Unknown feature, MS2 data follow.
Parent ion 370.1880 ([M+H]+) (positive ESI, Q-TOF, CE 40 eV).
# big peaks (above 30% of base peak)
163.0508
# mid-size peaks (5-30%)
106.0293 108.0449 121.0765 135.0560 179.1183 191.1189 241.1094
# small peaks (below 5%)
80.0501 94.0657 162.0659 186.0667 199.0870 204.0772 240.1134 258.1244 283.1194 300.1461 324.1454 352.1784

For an [M+H]+ ion, the uncharged species has mass 370.1880 - 1.0073 = 369.1807 Da.
Considering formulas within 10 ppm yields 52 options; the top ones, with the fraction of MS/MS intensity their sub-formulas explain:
C19H23N5O3 +1.7 ppm, 100%
C14H24ClN9O +4.0 ppm, 96%
C13H24N9O2P +4.5 ppm, 100%
Parsimony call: C19H23N5O3 (+1.7 ppm, RDBE 11) beats C13H24N9O2P, which covers the fragments equally but needs more heteroatom kinds.
Consistent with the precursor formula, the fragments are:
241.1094 C13H13N4O+, loss of C6H11NO2
191.1189 C11H15N2O+, loss of C8H9N3O2
179.1183 C10H15N2O+, loss of C9H9N3O2
163.0508 C8H7N2O2+, loss of C11H17N3O
135.0560 C7H7N2O+, loss of C12H17N3O2
108.0449 C6H6NO+, loss of C13H18N4O2
106.0293 C6H4NO+, loss of C13H20N4O2
Product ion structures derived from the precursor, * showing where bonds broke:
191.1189 *CCC1CCC1(*)c1nnc(C(C)C)o1
179.1183 *CC1CCC1(*)c1nnc(C(C)C)o1
163.0508 *C(=O)c1ccc(C(=O)NC)nc1
135.0560 *c1ccc(C(=O)NC)nc1
Final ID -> N1(C(=O)c2ccc(C(=O)NC)nc2)CCC2CCC21c1nnc(C(C)C)o1 | C19H23N5O3
